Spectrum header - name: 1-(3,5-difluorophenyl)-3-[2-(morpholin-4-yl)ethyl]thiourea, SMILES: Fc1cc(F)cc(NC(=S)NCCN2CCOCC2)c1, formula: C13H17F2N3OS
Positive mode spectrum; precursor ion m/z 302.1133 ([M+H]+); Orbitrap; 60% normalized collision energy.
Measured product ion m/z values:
215.0451	100 C9H9F2N2S+
172.0027	2 C7H4F2NS+
155.0414	53
114.0913	9 C6H12NO+
62.0183	10
61.0106	94
46.9949	3 CH3S+
44.0495	53 C2H6N+
